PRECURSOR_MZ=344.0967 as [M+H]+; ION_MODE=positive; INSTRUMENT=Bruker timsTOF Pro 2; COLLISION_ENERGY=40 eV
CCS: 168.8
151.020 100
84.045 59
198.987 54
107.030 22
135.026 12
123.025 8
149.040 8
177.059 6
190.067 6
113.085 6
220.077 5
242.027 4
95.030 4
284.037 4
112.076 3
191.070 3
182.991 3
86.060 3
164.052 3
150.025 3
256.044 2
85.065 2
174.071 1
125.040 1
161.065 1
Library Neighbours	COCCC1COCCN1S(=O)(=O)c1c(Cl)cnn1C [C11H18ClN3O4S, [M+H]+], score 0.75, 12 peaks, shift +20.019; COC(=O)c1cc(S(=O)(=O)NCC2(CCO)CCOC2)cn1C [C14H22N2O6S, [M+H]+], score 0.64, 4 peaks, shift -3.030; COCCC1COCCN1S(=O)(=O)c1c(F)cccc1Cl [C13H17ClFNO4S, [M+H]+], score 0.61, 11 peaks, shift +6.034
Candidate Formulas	C15H18FNO5S (+1.3 ppm), C17H15FN3O2P (+2.4 ppm), C16H11F2N5O2 (+3.9 ppm), C18H17NO4S (+4.6 ppm), C17H23Cl2NS (-9.9 ppm); 83 CHNOPSFCl formulas within 10 ppm
Formula	C15H18FNO5S
Smiles	COCCC1COCCN1S(=O)(=O)c1cc2cc(F)ccc2o1
